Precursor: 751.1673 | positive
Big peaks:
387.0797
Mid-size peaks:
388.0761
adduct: [2M+Na]+
formula: C15H11F3N6O2
instrument: Bruker timsTOF Pro 2
collision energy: 20 eV
ccs: 257.8
